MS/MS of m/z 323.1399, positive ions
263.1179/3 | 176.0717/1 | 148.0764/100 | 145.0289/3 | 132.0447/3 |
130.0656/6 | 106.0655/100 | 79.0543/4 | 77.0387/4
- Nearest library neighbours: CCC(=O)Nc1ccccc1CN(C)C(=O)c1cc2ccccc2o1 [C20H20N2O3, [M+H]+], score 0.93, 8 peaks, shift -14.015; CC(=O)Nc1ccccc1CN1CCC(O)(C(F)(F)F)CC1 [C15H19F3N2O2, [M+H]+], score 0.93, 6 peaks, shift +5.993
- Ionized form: [M+H]+
- Anyone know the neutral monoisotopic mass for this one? 322.1317
- Based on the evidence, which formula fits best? C19H18N2O3
- List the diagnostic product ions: 77.0387 = phenyl
- Connectivity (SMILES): CC(=O)Nc1ccccc1CN(C)C(=O)c1cc2ccccc2o1
- Instrument: Bruker timsTOF Pro 2
- CE: 20/40/60 eV combined
- CCS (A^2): 176.3
